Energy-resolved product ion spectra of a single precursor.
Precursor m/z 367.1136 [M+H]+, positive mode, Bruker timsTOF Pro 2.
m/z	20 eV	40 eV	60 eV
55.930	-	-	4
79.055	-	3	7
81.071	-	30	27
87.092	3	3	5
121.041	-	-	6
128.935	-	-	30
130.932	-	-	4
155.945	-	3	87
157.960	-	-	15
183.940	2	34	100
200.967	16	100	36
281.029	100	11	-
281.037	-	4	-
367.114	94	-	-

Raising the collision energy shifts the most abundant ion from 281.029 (C12H14BrN2O+) to 183.940 (C6H3BrNO+).
Predicted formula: C16H23BrN4O
What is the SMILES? O=C(NC1CCC(N2CCNCC2)CC1)c1ccncc1Br
